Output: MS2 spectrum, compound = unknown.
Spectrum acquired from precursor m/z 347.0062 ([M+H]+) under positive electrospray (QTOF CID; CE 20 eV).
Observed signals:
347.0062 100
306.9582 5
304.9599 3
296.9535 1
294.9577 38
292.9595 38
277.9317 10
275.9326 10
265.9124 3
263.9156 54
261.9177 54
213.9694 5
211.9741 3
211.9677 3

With [M+H]+ as the ion type, we get M = 347.0062 - 1.0073 = 345.9989.
Allowing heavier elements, C12H15BrN2O3S fits at +0.7 ppm (RDBE 6).
MS2 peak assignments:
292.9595 C8H10BrN2O3S+, loss of C4H6
275.9326 C8H7BrNO3S+, loss of C4H9N
261.9177 C7H5BrNO3S+, loss of C5H11N
It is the C12H15BrN2O3S compound drawn as C1CC(N(C)C(=O)c2ccc(Br)c(S(N)(=O)=O)c2)C1.
